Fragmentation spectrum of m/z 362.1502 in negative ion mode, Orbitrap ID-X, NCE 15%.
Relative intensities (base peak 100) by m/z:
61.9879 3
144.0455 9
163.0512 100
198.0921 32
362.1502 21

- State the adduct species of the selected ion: [M-H]-
- What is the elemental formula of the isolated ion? C21H20N3O3-
- Which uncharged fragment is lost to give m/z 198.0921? C8H8N2O2
- Best-fit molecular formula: C21H21N3O3
- Which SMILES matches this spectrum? CC1(C)C=CN2C(=O)C3=CCCN3C(=O)C2CC12Nc1ccccc1C2=O
- Exam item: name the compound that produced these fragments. Austamide
- Reported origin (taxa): Aspergillus ustus
